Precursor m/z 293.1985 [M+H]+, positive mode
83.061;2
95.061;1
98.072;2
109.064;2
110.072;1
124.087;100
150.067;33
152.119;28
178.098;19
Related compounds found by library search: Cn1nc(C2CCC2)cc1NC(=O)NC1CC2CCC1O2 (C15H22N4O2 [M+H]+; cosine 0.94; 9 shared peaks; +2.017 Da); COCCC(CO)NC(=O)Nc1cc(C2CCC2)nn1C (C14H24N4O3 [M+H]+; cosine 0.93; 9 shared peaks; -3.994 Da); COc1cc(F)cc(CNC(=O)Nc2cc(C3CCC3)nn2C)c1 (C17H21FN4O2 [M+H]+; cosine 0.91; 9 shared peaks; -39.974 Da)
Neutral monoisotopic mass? 292.1899
State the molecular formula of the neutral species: C15H24N4O2
Which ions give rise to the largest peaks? 178.098 C9H12N3O+; 152.119 C8H14N3+; 150.067 C7H8N3O+; 124.087 C6H10N3+
Double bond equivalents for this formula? 6
Substructure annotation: urea; pyrazole
SMILES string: C1(C)(NC(=O)Nc2cc(C3CCC3)nn2C)CCOCC1
Name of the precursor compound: 3-(3-cyclobutyl-1-methyl-1H-pyrazol-5-yl)-1-(4-methyloxan-4-yl)urea
Instrument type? Bruker timsTOF Pro 2
Which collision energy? 40 eV
